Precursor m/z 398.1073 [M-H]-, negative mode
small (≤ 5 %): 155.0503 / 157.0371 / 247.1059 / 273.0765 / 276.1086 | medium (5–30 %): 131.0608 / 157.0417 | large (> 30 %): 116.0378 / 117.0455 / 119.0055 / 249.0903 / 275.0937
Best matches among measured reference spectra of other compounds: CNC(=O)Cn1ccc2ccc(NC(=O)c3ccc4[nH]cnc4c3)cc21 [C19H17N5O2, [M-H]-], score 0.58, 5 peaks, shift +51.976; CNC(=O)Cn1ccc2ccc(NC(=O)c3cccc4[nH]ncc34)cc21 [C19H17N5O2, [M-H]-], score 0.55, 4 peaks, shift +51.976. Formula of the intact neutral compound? C19H15F2N5O3. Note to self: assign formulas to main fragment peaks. 275.0937 C16H11N4O-, 119.0055 C3HF2N2O-, 117.0455 C7H5N2-. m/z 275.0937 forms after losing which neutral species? C3H3F2NO2. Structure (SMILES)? NC(=O)N1CCc2ccc(NC(=O)c3ccc(-c4noc(C(F)F)n4)cc3)cc21. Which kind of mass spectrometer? Bruker timsTOF Pro 2. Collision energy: 60 eV. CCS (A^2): 220.6.
